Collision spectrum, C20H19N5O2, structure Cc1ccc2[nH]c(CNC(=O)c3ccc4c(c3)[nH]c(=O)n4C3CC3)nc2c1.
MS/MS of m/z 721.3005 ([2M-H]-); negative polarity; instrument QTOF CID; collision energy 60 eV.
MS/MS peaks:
173.072[5] (C10H9N2O-)|198.067[5] (C11H8N3O-)|216.078[29] (C11H10N3O2-)|360.148[100] (C20H18N5O2-)
